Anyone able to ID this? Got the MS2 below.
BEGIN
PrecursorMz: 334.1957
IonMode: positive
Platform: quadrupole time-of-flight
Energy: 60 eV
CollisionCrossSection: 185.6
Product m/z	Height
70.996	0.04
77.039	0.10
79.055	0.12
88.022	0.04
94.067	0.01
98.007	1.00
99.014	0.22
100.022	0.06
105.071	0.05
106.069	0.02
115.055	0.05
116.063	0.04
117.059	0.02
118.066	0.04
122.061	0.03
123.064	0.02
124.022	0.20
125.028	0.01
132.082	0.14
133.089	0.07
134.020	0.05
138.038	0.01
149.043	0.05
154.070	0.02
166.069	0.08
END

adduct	[M+H]+
formula	C18H27N3OS
name	N-{1-[(2-cyclopentyl-1,3-thiazol-5-yl)methyl]piperidin-4-yl}cyclopropanecarboxamide
smiles	O=C(NC1CCN(Cc2cnc(C3CCCC3)s2)CC1)C1CC1
